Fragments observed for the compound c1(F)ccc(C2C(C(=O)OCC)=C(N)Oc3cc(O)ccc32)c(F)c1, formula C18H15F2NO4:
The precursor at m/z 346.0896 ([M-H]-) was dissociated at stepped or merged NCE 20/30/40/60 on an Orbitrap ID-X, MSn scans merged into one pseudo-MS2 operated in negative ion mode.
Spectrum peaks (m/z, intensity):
{"peakList": [[213.035, 1000], [193.029, 474], [233.042, 362], [185.041, 236], [165.035, 212], [300.048, 208], [65.998, 179], [137.040, 144]]}
